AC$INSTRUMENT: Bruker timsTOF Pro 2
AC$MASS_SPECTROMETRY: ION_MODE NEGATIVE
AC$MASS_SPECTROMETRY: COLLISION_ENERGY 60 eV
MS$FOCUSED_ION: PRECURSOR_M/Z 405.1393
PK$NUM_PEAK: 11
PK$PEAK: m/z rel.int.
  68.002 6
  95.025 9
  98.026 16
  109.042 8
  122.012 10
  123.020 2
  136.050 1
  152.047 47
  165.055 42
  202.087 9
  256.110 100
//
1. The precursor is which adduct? [M-H]-
2. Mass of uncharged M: 406.1463
3. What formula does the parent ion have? C22H21N4O2S-
4. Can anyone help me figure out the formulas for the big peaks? 202.087 C12H12NO2-, 109.042 C5H5N2O-, 98.026 C4H4NO2-, 95.025 C4H3N2O-
5. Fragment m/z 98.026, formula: C4H4NO2-
6. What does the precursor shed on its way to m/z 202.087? C10H9N3S
7. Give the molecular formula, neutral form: C22H22N4O2S
8. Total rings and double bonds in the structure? 14
9. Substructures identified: amide; lactam; benzene ring
10. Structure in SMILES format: O=C(Nc1nnc(Cc2ccccc2)s1)C1CC(=O)N(CCc2ccccc2)C1
